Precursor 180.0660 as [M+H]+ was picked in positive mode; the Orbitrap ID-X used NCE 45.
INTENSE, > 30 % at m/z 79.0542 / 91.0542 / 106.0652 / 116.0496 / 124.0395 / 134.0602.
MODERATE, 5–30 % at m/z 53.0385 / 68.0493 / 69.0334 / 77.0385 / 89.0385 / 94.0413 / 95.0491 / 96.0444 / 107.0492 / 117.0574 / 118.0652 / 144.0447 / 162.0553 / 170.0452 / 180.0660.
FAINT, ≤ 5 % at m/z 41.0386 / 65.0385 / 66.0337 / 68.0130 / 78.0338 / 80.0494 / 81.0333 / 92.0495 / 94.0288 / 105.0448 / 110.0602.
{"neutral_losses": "H2O (water) to 162.0553; CH2O2 (formic acid (or H2O + CO)) to 134.0602", "formula": "C9H9NO3", "smiles": "O=C(O)c1cc(C2CC2)[nH]c(=O)c1"}
